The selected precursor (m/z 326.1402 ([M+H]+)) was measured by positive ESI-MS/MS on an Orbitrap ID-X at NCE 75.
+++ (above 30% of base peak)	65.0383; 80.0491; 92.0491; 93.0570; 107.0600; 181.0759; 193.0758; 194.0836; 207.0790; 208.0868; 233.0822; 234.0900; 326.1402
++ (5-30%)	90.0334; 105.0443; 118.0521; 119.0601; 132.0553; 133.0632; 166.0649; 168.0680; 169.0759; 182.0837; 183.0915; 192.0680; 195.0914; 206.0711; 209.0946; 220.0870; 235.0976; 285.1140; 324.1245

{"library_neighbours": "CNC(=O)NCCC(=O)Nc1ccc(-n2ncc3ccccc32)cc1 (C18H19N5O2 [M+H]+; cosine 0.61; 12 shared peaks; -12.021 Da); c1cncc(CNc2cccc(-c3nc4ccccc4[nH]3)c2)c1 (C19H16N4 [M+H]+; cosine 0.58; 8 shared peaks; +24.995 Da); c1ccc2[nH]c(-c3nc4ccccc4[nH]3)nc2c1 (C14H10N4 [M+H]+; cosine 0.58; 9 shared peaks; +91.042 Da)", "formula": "C20H15N5", "fragments": "208.0868 C13H10N3+, 207.0790 C13H9N3+, 194.0836 C13H10N2+, 193.0758 C13H9N2+, 192.0680 C13H8N2+, 133.0632 C7H7N3+, 93.0570 C6H7N+, 92.0491 C6H6N+", "rdbe": "16", "smiles": "c1cc(Nc2nc3ccccc3[nH]2)cc(-c2nc3ccccc3[nH]2)c1"}
